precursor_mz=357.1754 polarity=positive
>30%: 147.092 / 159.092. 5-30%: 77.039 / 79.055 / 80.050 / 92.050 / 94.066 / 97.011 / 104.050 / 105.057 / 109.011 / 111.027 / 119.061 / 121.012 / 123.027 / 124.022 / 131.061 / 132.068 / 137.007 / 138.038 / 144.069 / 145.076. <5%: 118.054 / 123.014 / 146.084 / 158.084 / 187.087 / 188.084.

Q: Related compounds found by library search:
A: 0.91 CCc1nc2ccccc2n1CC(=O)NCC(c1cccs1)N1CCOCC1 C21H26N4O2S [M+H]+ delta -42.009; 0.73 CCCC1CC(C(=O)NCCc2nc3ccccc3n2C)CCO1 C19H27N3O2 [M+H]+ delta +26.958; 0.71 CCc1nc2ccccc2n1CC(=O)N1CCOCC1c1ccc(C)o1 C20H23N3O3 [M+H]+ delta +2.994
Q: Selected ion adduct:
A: [M+H]+
Q: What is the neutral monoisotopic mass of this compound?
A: 356.1671
Q: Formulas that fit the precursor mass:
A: C17H31Cl2FO2 (-1.1 ppm), C19H24N4OS (+2.9 ppm), C15H30ClFN2O2S (-5.4 ppm), C15H26F2O7 (+9.7 ppm); 60 CHNOPSFCl formulas within 10 ppm
Q: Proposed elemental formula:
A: C19H24N4OS
Q: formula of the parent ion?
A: C19H25N4OS+
Q: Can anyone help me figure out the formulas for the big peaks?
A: 159.092 C10H11N2+; 147.092 C9H11N2+; 97.011 C5H5S+
Q: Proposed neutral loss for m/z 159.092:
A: C9H14N2OS
Q: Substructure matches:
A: amide, tertiary amine, benzene ring, thiophene, imidazole
Q: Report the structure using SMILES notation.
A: CCc1nc2ccccc2n1CC(=O)NCC(c1cccs1)N(C)C
Q: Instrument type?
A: Bruker timsTOF Pro 2
Q: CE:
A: 60 eV
Q: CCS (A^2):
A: 190.1
